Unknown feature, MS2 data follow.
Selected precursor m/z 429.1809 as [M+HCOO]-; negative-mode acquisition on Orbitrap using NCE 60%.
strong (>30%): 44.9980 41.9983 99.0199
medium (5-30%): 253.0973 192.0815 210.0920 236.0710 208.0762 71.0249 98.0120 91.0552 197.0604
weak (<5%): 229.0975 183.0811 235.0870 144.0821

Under [M+HCOO]-, neutral M equals 429.1809 - 44.9982 = 384.1827 Da.
Formula: C25H24N2O2, -2.8 ppm, RDBE 15 (one of 40 candidates at 5 ppm).
With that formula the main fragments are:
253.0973 C15H13N2O2-, loss of C11H12O2
210.0920 C14H12NO-, loss of C12H13NO3
192.0815 C14H10N-, loss of C12H15NO4
99.0199 C3H3N2O2-, loss of C23H22O2
41.9983 CNO-, loss of C25H25NO3; cyanate
Structure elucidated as C1CCC(NC(=O)CNC(=O)c2ccc(-c3ccccc3)cc2)c2ccccc21; its formula is C25H24N2O2.
